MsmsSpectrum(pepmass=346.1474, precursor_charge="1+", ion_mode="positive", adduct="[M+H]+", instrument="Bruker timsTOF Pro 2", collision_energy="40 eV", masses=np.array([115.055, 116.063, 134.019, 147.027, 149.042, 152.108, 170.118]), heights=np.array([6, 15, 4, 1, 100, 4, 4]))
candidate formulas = C19H23NO3S (+0.8 ppm), C19H21ClFN3 (-2.0 ppm), C17H20FN5S (-6.4 ppm), C15H23NO8 (-6.5 ppm), C17H22F3NOS (+7.8 ppm); 58 CHNOPSFCl formulas within 10 ppm
formula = C19H23NO3S
smiles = c1ccc2c(c1)C(C(=O)N1CCC(C(=O)O)C3CCCC31)CCS2
